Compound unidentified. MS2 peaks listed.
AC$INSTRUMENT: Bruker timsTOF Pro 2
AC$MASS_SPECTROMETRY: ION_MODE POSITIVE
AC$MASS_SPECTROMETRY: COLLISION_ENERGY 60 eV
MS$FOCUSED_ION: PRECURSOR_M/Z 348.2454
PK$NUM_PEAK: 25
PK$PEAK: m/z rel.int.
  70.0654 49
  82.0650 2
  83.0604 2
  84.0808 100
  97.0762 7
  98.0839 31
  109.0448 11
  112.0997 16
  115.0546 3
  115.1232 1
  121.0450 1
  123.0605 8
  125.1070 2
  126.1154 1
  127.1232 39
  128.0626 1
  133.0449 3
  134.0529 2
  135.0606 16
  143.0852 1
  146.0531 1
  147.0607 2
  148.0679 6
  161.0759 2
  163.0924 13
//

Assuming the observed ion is [M+H]+, M is 348.2454 - 1.0073 = 347.2381 Da.
Exam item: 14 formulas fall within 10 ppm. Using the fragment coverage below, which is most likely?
C17H31F2N3O2 -0.9 ppm, 81%
C20H30FN3O +2.4 ppm, 100%
C12H29N9O3 -3.5 ppm, 83%
C13H27F2N9 +6.8 ppm, 87%
Highest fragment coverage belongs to C20H30FN3O, which deviates by +2.4 ppm and has RDBE 7.
Main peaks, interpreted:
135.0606 C9H8F+, loss of C11H23N3O
127.1232 C7H15N2+, loss of C13H16FNO
98.0839 C5H10N2+, loss of C15H21FNO
84.0808 C5H10N+, loss of C15H21FN2O
70.0654 C4H8N+, loss of C16H23FN2O
Putative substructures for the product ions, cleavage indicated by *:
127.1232 *CN1CCN(CC)CC1
Correct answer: CCN1CCN(CCC(=O)NC2c3cccc(F)c3CCC2C)CC1 with formula C20H30FN3O
